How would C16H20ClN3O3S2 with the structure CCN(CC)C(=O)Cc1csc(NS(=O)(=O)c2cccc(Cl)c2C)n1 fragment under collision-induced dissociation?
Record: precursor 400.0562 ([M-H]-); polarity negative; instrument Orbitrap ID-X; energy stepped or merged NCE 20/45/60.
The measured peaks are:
125.016:34[C7H6Cl-] 137.989:11 188.978:85[C7H6ClO2S-] 400.054:100[C16H19ClN3O3S2-]
